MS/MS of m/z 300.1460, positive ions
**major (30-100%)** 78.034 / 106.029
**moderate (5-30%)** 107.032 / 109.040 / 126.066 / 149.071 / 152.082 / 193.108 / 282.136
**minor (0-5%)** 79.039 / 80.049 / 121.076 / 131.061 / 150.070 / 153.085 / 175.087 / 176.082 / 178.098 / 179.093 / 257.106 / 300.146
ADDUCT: [M+H]+
FORMULA: C15H17N5O2
FRAGMENTS: 152.082 C7H10N3O+, 149.071 C8H9N2O+, 109.040 C5H5N2O+, 106.029 C6H4NO+, 78.034 C5H4N+
NAME: 4-methoxy-2-[4-(pyridine-4-carbonyl)piperazin-1-yl]pyrimidine
SMILES: COc1ccnc(N2CCN(C(=O)c3ccncc3)CC2)n1
INSTRUMENT: Bruker timsTOF Pro 2
COLLISION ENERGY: 40 eV
CCS: 170.1
